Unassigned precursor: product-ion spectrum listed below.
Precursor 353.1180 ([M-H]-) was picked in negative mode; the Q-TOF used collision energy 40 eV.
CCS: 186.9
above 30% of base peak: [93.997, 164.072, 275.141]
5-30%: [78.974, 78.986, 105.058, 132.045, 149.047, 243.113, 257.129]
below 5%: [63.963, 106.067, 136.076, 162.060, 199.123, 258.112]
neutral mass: 354.1249
precursor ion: C16H21N2O5S-
fragments: 275.141 C15H19N2O3-, 164.072 C9H10NO2-, 93.997 CH4NO2S-
formula: C16H22N2O5S
rdbe: 7
groups: ester; amide; methoxy; sulfonamide; benzene ring; piperidine
smiles: COC(=O)c1cccc(NC(=O)C2CCN(S(C)(=O)=O)CC2)c1C
name: methyl 3-(1-methanesulfonylpiperidine-4-amido)-2-methylbenzoate
